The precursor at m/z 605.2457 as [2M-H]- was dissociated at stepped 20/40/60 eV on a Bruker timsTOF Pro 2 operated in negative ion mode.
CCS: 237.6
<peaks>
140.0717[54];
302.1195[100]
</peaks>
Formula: C17H18FNO3
Fragments: 302.1195 C17H17FNO3-, 140.0717 C7H10NO2-
Rdbe: 9
Smiles: O=C(O)C1CC2CCC1N2C(=O)C1CCc2cc(F)ccc21
